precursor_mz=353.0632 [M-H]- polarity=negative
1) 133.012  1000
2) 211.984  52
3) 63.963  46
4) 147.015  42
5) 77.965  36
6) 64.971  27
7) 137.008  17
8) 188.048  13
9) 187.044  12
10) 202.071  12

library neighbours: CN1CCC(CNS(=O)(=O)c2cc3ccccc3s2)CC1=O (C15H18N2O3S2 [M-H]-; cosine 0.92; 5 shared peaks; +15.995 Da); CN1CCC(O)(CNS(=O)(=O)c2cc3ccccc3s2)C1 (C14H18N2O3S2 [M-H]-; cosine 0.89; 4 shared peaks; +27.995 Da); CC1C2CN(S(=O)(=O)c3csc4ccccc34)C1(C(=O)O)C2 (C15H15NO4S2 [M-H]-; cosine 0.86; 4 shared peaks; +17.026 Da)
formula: C15H18N2O4S2
smiles: O=C(O)CN1CCC(NS(=O)(=O)c2csc3ccccc23)CC1
instrument: Bruker timsTOF Pro 2
collision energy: 60 eV
ccs: 178.4
